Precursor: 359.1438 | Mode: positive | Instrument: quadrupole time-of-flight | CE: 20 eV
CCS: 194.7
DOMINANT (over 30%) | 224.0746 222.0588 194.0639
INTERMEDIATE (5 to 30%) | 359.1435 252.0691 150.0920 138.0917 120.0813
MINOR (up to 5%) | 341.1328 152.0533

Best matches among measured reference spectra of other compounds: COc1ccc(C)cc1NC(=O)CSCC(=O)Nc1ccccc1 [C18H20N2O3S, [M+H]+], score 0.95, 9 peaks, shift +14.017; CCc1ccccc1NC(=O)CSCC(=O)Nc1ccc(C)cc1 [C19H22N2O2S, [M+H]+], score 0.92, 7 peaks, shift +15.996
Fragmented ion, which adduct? [M+H]+
So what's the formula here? C19H22N2O3S
Name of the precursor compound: N-(2-methoxy-5-methylphenyl)-2-({[(4-methylphenyl)carbamoyl]methyl}sulfanyl)acetamide
Write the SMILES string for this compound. C(SCC(=O)Nc1ccc(C)cc1)C(=O)Nc1cc(C)ccc1OC
